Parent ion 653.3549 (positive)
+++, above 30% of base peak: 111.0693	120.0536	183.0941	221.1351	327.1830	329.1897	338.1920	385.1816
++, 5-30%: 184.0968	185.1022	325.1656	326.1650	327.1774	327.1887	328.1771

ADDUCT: [2M+H]+
FORMULA: C18H22N4O2
FRAGMENTS: 327.1830 C18H23N4O2+; 325.1656 C18H21N4O2+
SMILES: c1cc(C(C)NC(=O)N2CCOCC2C)ccc1-c1cncnc1
INSTRUMENT: Bruker timsTOF Pro 2
COLLISION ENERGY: stepped 20/40/60 eV
CCS: 252.2
